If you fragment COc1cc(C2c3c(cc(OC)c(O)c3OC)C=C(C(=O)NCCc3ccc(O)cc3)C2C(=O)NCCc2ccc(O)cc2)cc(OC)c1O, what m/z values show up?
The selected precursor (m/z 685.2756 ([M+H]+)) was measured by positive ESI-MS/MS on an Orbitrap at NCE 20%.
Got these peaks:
121.0646 7
231.0652 19
351.0860 8
357.1333 18
368.1495 4
383.1127 100
394.1290 31
520.1966 33
548.1913 72
685.2751 16
